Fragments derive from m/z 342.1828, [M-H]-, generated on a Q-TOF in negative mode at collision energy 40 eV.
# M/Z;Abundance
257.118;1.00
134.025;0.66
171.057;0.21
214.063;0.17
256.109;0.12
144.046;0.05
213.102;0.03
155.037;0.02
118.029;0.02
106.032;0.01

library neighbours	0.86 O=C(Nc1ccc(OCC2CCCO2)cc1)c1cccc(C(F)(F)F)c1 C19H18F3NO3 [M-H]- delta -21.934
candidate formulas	C19H25N3O3 (+1.4 ppm), C15H29F3NO2P (+3.7 ppm), C9H26FN9O2S (-3.9 ppm), C13H30ClN3O5 (+7.8 ppm), C15H21N9O (+9.2 ppm); 39 CHNOPSFCl formulas within 10 ppm
formula	C19H25N3O3
precursor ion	C19H24N3O3-
fragments	256.109 C14H14N3O2-, 214.063 C11H8N3O2-, 134.025 C7H4NO2-
groups	amide; benzene ring; pyrazole
smiles	O(CC1CCOC1)c1ccc(NC(=O)c2cc(C(C)C)nn2C)cc1
